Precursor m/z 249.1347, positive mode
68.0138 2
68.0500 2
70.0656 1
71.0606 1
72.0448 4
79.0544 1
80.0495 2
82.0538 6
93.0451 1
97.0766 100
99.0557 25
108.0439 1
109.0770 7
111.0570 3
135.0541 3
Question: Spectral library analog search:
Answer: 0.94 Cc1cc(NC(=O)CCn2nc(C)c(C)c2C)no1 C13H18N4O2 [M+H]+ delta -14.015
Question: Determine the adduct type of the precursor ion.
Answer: [M+H]+
Question: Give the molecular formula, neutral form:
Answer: C12H16N4O2
Question: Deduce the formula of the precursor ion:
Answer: C12H17N4O2+
Question: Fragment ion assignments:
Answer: 109.0770 C6H9N2+; 99.0557 C4H7N2O+; 97.0766 C5H9N2+
Question: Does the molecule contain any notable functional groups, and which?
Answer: amide; pyrazole
Question: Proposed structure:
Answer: Cc1cc(C)n(CCC(=O)Nc2cc(C)on2)n1
Question: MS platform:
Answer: Bruker timsTOF Pro 2
Question: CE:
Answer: 60 eV
Question: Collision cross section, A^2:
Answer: 156.6
